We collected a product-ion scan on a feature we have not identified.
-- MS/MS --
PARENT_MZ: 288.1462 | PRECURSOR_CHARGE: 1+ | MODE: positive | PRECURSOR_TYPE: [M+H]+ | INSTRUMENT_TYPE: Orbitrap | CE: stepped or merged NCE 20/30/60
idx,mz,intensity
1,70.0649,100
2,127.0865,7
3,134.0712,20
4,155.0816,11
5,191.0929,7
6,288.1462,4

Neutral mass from [M+H]+: 288.1462 - 1.0073 = 287.1389 Da.
Of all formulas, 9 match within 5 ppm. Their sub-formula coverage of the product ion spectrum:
C11H18FN5O3 -1.5 ppm, 95%
C14H17N5O2 +2.4 ppm, 100%
C12H22N3O3P -3.3 ppm, 95%
Highest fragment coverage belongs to C14H17N5O2, which deviates by +2.4 ppm and has RDBE 9.
Sub-formulas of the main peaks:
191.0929 C9H11N4O+, loss of C5H7NO
155.0816 C7H11N2O2+, loss of C7H7N3
134.0712 C7H8N3+, loss of C7H10N2O2
127.0865 C6H11N2O+, loss of C8H7N3O
70.0649 C4H8N+, loss of C10H10N4O2; pyrrolinium (proline/pyrrolidine immonium)
Spectrum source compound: O=C(CNC(=O)C1CCCN1)Nc1ccc2cn[nH]c2c1, C14H17N5O2.
Note: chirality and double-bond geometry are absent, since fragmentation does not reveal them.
